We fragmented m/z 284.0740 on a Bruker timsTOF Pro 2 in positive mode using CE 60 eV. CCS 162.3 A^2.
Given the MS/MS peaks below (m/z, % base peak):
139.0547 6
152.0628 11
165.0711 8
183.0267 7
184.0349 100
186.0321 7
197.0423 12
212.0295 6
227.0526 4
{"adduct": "[M+H-NH3]+", "neutral_mass": "300.0932", "formula": "C16H16N2O2S", "rdbe": "10", "groups": "amide, benzene ring", "smiles": "Cc1ccc(C(=O)NCC(N)=O)c(Sc2ccccc2)c1", "name": "2-{[4-methyl-2-(phenylsulfanyl)phenyl]formamido}acetamide"}
